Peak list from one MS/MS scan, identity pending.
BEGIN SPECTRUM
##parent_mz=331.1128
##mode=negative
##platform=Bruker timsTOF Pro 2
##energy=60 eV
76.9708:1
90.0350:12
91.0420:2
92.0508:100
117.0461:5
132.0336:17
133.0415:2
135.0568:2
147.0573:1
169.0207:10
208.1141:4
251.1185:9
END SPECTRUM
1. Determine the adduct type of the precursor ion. [M-H]-
2. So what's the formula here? C17H20N2O3S
3. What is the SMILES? c1(C(=O)NCCCc2ccccc2)ccc(NS(C)(=O)=O)cc1
